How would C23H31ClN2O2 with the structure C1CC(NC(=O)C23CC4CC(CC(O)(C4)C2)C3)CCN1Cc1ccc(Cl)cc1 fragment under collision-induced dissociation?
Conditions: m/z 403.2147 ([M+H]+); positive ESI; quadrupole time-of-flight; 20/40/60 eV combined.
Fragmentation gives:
403.2149/100;
262.1824/4;
261.1965/3;
208.0885/13;
151.1124/31;
133.1018/5;
125.0158/60;
107.0859/7;
95.0494/7;
93.0701/15
Ion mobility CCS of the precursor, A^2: 201.5
